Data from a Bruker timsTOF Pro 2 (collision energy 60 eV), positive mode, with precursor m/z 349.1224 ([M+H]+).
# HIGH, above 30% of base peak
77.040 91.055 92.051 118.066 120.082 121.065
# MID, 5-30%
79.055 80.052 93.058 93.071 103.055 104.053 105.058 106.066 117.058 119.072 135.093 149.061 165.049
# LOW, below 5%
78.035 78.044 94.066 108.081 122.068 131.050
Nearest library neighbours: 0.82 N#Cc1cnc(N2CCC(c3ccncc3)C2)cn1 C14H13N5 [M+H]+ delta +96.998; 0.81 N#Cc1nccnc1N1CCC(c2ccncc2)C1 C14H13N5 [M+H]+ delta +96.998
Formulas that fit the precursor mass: C17H18ClFN4O (-0.6 ppm), C17H20N2O4S (+2.1 ppm), C12H27Cl2N2O3P (+4.3 ppm), C17H23ClF2OS (+7.2 ppm); 93 CHNOPSFCl formulas within 10 ppm
Formula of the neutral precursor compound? C17H20N2O4S
What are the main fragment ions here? 120.082 C8H10N+; 118.066 C8H8N+; 77.040 C6H5+
SMILES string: CCc1cccnc1CNS(=O)(=O)c1cc(C(=O)O)cc(C)c1C
